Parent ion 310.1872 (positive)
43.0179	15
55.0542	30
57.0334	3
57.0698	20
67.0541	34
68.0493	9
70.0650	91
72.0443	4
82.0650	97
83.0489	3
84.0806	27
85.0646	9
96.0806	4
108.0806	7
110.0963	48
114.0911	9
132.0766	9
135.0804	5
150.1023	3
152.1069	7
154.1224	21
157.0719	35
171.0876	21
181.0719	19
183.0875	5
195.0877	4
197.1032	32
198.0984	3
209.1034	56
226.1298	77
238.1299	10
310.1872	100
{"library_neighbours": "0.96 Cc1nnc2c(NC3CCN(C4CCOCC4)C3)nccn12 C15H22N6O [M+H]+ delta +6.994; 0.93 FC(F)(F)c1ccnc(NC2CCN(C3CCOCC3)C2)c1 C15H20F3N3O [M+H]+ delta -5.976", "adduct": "[M+H]+", "candidate_formulas": "C12H25F2N5S (+0.2 ppm), C14H23N5O3 (-0.5 ppm), C9H24ClN9O (+2.2 ppm), C13H27NO7 (+3.8 ppm); 6 CHNOPSFCl formulas within 5 ppm", "formula": "C14H23N5O3", "fragments": "226.1298 C9H16N5O2+; 209.1034 C9H13N4O2+; 110.0963 C7H12N+; 82.0650 C5H8N+; 70.0650 C4H8N+", "diagnostic_ions": "70.0650 = pyrrolinium (proline/pyrrolidine immonium)", "groups": "methoxy, tertiary amine, pyrrolidine", "smiles": "COc1nc(NC2CCN(C3CCOCC3)C2)nc(OC)n1", "name": "4,6-dimethoxy-N-[1-(oxan-4-yl)pyrrolidin-3-yl]-1,3,5-triazin-2-amine", "instrument": "Orbitrap ID-X", "collision_energy": "NCE 45"}
